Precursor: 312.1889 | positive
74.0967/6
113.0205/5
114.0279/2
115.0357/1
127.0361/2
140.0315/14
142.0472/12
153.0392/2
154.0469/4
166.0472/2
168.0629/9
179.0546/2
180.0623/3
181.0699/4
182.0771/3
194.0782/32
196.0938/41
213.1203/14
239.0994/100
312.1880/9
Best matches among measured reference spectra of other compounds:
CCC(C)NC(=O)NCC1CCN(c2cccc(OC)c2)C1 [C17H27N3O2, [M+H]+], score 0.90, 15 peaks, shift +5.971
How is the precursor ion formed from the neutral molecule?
[M+H]+
What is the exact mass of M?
311.1809
Deduce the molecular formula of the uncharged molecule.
C16H23F2N3O
Index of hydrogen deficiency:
6
What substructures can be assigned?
aniline nitrogen; urea; benzene ring; pyrrolidine; aryl fluoride
SMILES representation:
CCC(C)NC(=O)NCC1CCN(c2ccc(F)c(F)c2)C1
Which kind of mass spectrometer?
Bruker timsTOF Pro 2
Collision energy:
20/40/60 eV combined
Collision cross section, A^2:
172.4
